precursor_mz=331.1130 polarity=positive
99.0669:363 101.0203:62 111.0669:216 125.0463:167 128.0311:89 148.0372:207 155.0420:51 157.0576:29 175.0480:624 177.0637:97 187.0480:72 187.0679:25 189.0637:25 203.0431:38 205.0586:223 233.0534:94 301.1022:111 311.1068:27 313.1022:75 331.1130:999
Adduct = [M+H]+
Formula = C12H13F3N6O2
Fragments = 205.0586 C8H8F3N2O+, 175.0480 C7H6F3N2+, 125.0463 C4H5N4O+, 111.0669 C4H7N4+, 99.0669 C3H7N4+
Smiles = Cn1cnnc1NC(=O)Cn1nc(C(F)(F)F)c2c1CCOC2
Instrument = Bruker timsTOF Pro 2
Collision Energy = stepped 20/40/60 eV
Ccs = 169.5
